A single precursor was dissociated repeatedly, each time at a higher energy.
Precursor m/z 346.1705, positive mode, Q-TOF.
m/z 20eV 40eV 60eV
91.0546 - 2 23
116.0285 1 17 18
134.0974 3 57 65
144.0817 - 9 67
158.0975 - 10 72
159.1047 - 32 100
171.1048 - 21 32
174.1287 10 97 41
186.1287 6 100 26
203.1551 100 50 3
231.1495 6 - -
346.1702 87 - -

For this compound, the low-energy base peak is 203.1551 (C13H19N2+) and the high-energy base peak is 159.1047 (C11H13N+).
Which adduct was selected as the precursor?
[M+H]+
Major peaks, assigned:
203.1551 C13H19N2+; 186.1287 C13H16N+; 174.1287 C12H16N+; 171.1048 C12H13N+; 159.1047 C11H13N+; 158.0975 C11H12N+; 144.0817 C10H10N+; 134.0974 C9H12N+
Provide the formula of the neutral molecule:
C17H23N5OS
Suggested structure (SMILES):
c1cc(C2CCCN2CC(=O)Nc2nnc(C)s2)cc(N(C)C)c1
